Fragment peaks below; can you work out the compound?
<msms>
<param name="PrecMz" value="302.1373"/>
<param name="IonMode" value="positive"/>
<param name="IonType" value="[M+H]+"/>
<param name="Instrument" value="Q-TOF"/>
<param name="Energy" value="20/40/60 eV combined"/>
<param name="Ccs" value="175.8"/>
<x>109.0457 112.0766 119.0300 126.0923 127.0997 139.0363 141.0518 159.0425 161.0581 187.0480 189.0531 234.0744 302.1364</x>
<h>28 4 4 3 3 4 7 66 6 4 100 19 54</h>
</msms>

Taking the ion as [M+H]+, the neutral mass is 302.1373 - 1.0073 = 301.1300 Da.
The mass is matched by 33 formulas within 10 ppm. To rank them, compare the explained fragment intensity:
C15H18F3NO2 +3.5 ppm, 91%
C12H19N3O6 +8.8 ppm, 87%
C13H15N7O2 +4.3 ppm, 85%
The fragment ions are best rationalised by C15H18F3NO2 (delta +3.5 ppm, RDBE 6).
Given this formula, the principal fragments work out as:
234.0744 C10H11F3NO2+, loss of C5H8
189.0531 C9H8F3O+, loss of C6H11NO
161.0581 C8H8F3+, loss of C7H11NO2
159.0425 C8H6F3+, loss of C7H13NO2
127.0997 C7H13NO+, loss of C8H6F3O
126.0923 C7H12NO+, loss of C8H7F3O
112.0766 C6H10NO+, loss of C9H9F3O
Fragment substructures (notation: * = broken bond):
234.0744 *NC(=O)COc1ccc(C(F)(F)F)cc1C
189.0531 *COc1ccc(C(F)(F)F)cc1C
161.0581 *c1ccc(C(F)(F)F)cc1C
159.0425 *c1ccc(C(F)(F)F)cc1C
Note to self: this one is C1CCC1CNC(=O)COc1ccc(C(F)(F)F)cc1C, C15H18F3NO2.
